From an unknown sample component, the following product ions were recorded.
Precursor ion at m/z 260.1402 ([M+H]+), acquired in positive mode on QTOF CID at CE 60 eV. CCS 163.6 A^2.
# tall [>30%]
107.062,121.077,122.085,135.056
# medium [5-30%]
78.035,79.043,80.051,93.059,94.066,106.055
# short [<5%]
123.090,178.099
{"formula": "C14H17N3O2", "smiles": "CN(Cc1ccco1)C(=O)c1ccc(N(C)C)nc1"}
